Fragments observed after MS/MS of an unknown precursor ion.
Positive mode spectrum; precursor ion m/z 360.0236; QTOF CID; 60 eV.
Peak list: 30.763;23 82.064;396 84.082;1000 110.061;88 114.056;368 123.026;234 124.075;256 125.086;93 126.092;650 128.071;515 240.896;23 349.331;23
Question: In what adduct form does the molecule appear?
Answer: [M+H]+
Question: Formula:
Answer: C14H15BrFNO4
Question: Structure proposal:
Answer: C(=O)(O)C1CCCN(C(=O)COc2ccc(Br)cc2F)C1
